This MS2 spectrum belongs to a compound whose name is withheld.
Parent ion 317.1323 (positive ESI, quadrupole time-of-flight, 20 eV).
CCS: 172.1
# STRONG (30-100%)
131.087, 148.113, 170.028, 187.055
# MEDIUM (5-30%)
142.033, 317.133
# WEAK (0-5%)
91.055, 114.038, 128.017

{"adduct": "[M+H]+", "neutral_mass": "316.1245", "precursor_ion": "C17H21N2O2S+", "fragments": "170.028 C7H8NO2S+; 148.113 C10H14N+; 131.087 C10H11+", "formula": "C17H20N2O2S", "rdbe": "9", "groups": "amide, thioether, benzene ring", "smiles": "Cc1cc(CSCC(=O)NCC2(c3ccccc3)CC2)on1"}
